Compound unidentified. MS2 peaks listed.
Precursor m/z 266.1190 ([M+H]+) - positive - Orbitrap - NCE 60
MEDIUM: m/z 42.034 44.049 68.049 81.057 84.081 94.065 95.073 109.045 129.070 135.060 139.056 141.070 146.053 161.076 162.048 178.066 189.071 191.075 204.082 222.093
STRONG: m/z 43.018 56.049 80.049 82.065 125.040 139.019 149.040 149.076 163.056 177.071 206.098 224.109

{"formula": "C14H16FNO3", "smiles": "Oc1ccc(F)cc1C(=O)C1CCN(C(C)=O)CC1"}
